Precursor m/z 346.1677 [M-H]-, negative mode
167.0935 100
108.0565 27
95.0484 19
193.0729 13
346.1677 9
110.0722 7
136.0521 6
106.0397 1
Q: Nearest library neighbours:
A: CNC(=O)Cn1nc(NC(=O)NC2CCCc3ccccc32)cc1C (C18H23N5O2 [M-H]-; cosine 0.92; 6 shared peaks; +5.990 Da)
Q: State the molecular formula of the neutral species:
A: C17H22FN5O2
Q: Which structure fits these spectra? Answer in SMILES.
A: CNC(=O)Cn1nc(NC(=O)NC(C)c2ccc(C)c(F)c2)cc1C
Q: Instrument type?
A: Bruker timsTOF Pro 2
Q: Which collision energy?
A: stepped 20/40/60 eV
Q: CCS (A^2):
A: 200.7
